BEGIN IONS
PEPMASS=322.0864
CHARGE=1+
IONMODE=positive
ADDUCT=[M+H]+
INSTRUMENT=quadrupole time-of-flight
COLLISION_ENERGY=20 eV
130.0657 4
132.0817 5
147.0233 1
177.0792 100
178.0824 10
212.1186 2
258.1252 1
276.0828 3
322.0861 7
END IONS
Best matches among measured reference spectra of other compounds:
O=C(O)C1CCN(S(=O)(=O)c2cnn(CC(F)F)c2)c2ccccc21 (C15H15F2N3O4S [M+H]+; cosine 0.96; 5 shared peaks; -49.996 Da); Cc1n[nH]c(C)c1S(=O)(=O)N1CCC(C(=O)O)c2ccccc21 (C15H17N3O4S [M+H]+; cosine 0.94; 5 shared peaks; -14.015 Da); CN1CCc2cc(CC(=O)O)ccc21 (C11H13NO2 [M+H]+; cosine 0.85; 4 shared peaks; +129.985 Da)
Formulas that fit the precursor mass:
C12H9F2N7O2 (+1.7 ppm), C14H15N3O4S (+2.5 ppm), C8H20ClN3O6S (+9.3 ppm), C11H11N7O5 (-9.5 ppm); 72 CHNOPSFCl formulas within 10 ppm
What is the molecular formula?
C14H15N3O4S
Which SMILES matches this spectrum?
Cn1nccc1S(=O)(=O)N1CCC(C(=O)O)c2ccccc21
Annotated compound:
1-[(1-methyl-1H-pyrazol-5-yl)sulfonyl]-1,2,3,4-tetrahydroquinoline-4-carboxylic acid
